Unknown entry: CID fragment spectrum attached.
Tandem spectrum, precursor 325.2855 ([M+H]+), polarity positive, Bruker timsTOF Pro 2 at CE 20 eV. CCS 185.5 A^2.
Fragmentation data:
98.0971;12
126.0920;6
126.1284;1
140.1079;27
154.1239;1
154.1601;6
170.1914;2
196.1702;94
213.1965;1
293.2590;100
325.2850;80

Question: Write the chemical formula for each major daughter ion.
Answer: 293.2590 C18H33N2O+; 196.1702 C12H22NO+; 140.1079 C8H14NO+
Question: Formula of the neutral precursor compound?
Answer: C19H36N2O2
Question: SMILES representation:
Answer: COCC1(CCNC(=O)N2CCC(CC(C)(C)C)C2(C)C)CC1
